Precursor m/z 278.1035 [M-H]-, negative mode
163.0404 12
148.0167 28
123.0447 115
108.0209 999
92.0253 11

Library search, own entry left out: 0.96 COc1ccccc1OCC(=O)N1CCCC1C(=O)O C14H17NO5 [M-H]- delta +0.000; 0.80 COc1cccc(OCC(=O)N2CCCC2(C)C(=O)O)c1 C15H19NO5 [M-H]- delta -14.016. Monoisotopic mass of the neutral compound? 279.1107. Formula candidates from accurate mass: C14H17NO5 (+0.4 ppm), C7H14F5N5O (-3.9 ppm), C9H17F4NO4 (+5.0 ppm); 19 CHNOPSFCl formulas within 10 ppm. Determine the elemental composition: C14H17NO5. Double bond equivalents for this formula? 7. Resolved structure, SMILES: COc1ccccc1OCC(=O)N(CC(=O)O)C1CC1. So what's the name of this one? 2-[N-cyclopropyl-2-(2-methoxyphenoxy)acetamido]acetic acid. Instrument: Bruker timsTOF Pro 2. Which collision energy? 40 eV. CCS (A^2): 166.3.
